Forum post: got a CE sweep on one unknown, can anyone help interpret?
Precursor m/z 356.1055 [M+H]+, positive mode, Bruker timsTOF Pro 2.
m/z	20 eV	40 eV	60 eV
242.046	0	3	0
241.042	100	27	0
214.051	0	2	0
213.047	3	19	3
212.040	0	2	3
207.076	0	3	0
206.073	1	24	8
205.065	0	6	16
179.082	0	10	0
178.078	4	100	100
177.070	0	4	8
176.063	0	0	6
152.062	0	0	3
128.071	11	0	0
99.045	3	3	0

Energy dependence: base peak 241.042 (C15H10ClO+) at low CE -> 178.078 (C14H10+) at high CE.
fragments	241.042 C15H10ClO+, 213.047 C14H10Cl+, 206.073 C12H13ClN+, 205.065 C15H9O+, 178.078 C14H10+, 128.071 C6H10NO2+
formula	C20H18ClNO3
smiles	O=C(NCc1oc2ccc(Cl)cc2c1-c1ccccc1)C1CCOC1
